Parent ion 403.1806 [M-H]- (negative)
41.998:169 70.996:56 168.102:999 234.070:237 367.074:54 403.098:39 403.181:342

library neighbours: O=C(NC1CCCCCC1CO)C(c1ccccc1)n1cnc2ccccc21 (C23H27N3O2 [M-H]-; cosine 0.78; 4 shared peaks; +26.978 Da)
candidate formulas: C12H32N6O5S2 (+0.8 ppm), C20H28N4O3S (-0.8 ppm), C14H29N8O2PS (+1.7 ppm), C15H32O12 (-3.7 ppm), C11H27F2N8O4P (+4.4 ppm); 58 CHNOPSFCl formulas within 5 ppm
formula: C20H28N4O3S
precursor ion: C20H27N4O3S-
fragments: 234.070 C11H12N3OS-, 168.102 C9H14NO2-, 41.998 CNO-
diagnostic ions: 41.998 = cyanate
groups: amide; alcohol; thiazole
smiles: Cc1nc(-c2c(C)c(C)nn(C)c2=O)sc1C(=O)NCC(O)C1CCCCC1
instrument: Orbitrap ID-X
collision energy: NCE 20
